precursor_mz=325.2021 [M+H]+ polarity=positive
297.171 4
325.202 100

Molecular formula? C19H24N4O. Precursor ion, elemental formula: C19H25N4O+. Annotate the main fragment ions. 297.171 C17H21N4O+. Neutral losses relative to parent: C2H4 (ethylene) to 297.171. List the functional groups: methoxy; aniline nitrogen; benzene ring; piperazine; pyrimidine. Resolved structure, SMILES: COc1cccc(N2CCN(c3cc(C4CCC4)ncn3)CC2)c1. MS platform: Orbitrap ID-X. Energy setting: NCE 20.
